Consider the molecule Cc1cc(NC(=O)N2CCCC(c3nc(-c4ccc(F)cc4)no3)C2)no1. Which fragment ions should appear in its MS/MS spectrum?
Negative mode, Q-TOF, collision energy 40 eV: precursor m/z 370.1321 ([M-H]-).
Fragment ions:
82.0295:18[C4H4NO-] 97.0408:100[C4H5N2O-] 98.0358:19[C3H4N3O-] 108.0329:5 135.0368:10[C7H4FN2-] 139.0383:13 140.0468:36[C5H6N3O2-] 166.0622:11[C7H8N3O2-] 176.0384:6 202.0413:16 202.0554:35 244.0529:7[C12H7FN3O2-]
Collision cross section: 198.1
